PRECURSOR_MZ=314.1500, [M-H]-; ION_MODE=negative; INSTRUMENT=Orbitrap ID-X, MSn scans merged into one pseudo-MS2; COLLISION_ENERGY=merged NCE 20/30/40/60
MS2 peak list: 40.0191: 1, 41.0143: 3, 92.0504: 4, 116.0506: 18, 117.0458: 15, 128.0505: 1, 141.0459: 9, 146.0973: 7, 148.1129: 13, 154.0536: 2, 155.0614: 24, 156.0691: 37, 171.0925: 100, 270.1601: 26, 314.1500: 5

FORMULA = C17H21N3O3
PRECURSOR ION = C17H20N3O3-
FRAGMENTS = 270.1601 C16H20N3O-, 148.1129 C10H14N-, 146.0973 C10H12N-, 117.0458 C7H5N2-, 116.0506 C8H6N-
SMILES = Cc1ccc(OC2CCCN(C(=O)c3cc(C)oc3C)C2)nn1
